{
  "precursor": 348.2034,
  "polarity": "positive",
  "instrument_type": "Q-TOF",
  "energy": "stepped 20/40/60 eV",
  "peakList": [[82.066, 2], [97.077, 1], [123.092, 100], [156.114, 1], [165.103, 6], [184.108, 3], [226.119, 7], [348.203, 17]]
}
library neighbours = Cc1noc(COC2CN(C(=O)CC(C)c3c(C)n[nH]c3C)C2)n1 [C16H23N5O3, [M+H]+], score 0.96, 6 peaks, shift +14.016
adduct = [M+H]+
candidate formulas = C17H25N5O3 (+1.1 ppm), C15H27F2N5S (+1.7 ppm), C12H25F4N5O2 (+4.9 ppm); 22 CHNOPSFCl formulas within 10 ppm
formula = C17H25N5O3
groups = amide; pyrazole
smiles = CCc1noc(COC2CN(C(=O)CC(C)c3c(C)n[nH]c3C)C2)n1
